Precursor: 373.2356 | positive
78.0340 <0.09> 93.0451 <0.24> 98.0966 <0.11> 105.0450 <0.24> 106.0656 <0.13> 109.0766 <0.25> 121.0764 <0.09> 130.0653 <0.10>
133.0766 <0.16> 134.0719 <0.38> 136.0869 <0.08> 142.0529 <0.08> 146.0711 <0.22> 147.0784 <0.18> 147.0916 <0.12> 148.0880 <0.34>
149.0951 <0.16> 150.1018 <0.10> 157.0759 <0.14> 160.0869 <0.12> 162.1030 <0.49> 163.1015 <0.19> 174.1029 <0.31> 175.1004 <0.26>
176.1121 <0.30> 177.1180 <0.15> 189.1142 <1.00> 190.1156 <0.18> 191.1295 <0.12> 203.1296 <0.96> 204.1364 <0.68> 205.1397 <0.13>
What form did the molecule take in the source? [M+H]+
Which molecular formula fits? C19H28N6O2
Which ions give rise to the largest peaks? 203.1296 C11H15N4+; 189.1142 C10H13N4+; 162.1030 C9H12N3+
Structure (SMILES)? Cc1cc(CN(C)C(=O)c2nc(C)c(C)c(N3CCC(N(C)C)C3)n2)no1
Which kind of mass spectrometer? Bruker timsTOF Pro 2
CE: 60 eV
CCS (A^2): 186.8
